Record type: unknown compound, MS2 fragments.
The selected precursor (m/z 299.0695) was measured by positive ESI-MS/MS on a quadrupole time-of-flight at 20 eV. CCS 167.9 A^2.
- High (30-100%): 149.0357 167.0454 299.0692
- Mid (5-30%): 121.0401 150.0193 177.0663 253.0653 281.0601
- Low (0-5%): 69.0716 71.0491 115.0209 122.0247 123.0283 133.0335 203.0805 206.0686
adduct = [M+H]+
neutral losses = H2O (water) to 281.0601
formula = C12H14N2O5S
groups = carboxylic acid, amide, sulfone, pyridine
smiles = CC1(NC(=O)c2cccc(C(=O)O)n2)CCS(=O)(=O)C1
